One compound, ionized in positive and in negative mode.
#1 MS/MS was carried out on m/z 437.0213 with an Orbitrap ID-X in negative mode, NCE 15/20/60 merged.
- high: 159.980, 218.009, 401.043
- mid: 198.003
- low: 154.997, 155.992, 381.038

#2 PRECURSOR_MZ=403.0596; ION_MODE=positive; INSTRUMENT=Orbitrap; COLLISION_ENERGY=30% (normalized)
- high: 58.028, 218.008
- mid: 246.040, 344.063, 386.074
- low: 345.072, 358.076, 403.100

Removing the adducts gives 402.0519 from 437.0213 as [M+Cl]-, 402.0523 from 403.0596 as [M+H]+.
Question: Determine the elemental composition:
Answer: C16H16F2N2O4S2
Question: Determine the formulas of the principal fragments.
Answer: from the [M+Cl]- precursor, 401.043 C16H15F2N2O4S2-; 381.038 C16H14FN2O4S2-; 218.009 C8H6F2NO2S-; 198.003 C8H5FNO2S-; 154.997 C7H4FOS-
Question: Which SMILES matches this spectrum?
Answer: NC(=O)COc1c(F)cc(SCCNS(=O)(=O)c2ccccc2)cc1F
Question: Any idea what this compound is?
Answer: PEPA
